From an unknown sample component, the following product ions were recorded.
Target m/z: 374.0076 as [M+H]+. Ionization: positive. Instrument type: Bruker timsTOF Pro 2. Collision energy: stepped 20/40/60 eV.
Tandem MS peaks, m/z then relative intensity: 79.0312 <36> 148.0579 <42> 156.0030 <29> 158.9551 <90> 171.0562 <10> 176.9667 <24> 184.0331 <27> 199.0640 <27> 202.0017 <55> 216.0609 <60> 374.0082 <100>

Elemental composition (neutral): C14H14BrClFN3O
Which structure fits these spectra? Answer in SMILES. Fc1ccc(C2CN(Cc3[nH]ncc3Br)CCO2)cc1Cl
What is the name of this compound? 4-[(4-bromo-1H-pyrazol-5-yl)methyl]-2-(3-chloro-4-fluorophenyl)morpholine
